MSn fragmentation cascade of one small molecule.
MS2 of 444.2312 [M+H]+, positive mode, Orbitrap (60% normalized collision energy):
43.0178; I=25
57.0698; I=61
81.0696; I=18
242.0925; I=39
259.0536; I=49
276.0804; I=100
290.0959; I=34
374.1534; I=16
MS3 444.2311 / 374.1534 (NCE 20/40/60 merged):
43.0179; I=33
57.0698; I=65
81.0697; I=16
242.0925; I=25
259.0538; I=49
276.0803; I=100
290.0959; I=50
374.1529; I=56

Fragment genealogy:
C24H34N3O3S+, minus C5H10 gives C19H24N3O3S+
{"formula": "C24H33N3O3S", "smiles": "CCCCCn1c(SCC(=O)C(C)(C)C)nc2cc(C(=O)N3CCCC3)ccc2c1=O"}
